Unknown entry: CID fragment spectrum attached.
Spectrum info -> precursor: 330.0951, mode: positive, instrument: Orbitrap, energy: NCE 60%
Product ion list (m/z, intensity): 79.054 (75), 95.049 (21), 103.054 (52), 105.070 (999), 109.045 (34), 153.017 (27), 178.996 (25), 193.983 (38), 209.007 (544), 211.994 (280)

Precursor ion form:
[M+H]+
Monoisotopic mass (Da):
329.0886
Any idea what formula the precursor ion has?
C18H17FNO2S+
Note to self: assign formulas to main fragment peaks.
209.007 C10H6FO2S+; 193.983 C9H3FO2S+; 109.045 C7H6F+; 105.070 C8H9+; 103.054 C8H7+; 79.054 C6H7+
What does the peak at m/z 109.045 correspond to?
C7H6F+
To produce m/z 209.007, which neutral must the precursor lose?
C8H11N
Are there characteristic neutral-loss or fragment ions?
109.045 = fluorobenzyl
From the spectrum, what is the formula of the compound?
C18H16FNO2S
Number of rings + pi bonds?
11
Identify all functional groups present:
amide; methoxy; benzene ring; thiophene; aryl fluoride
Compound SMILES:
COc1c(C(=O)NC(C)c2ccccc2)sc2cccc(F)c12
